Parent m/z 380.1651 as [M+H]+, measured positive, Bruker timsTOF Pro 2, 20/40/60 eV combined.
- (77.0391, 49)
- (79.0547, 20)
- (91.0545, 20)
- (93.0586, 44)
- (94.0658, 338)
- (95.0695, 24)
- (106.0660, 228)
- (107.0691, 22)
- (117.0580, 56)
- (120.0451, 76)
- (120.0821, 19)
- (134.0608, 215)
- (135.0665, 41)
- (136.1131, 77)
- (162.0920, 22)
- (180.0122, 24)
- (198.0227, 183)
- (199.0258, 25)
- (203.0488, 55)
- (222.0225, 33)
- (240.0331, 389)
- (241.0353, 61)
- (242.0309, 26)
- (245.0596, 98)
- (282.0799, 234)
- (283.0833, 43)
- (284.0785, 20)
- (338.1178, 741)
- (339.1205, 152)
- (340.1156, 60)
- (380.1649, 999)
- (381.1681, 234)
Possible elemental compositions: C16H22FN7OS (-3.3 ppm), C18H25N3O4S (+3.3 ppm), C14H25N3O9 (-3.3 ppm), C15H27Cl2N5O2 (+9.6 ppm), C16H24F3N3O2S (+9.7 ppm); 85 CHNOPSFCl formulas within 10 ppm. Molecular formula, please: C18H25N3O4S. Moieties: amide, sulfone, benzene ring. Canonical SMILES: CC(C)N(C(=O)CS(=O)(=O)Cc1nc(C(C)(C)C)no1)c1ccccc1.
